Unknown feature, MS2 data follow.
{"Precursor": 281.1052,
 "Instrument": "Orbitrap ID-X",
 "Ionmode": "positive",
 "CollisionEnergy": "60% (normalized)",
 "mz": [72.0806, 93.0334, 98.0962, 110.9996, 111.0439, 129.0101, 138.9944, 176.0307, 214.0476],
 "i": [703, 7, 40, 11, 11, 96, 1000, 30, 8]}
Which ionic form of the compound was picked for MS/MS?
[M+H]+
What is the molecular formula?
C14H17ClN2O2
Resolved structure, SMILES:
CC(NC(=O)c1ccc(Cl)cc1)C(=O)N1CCCC1
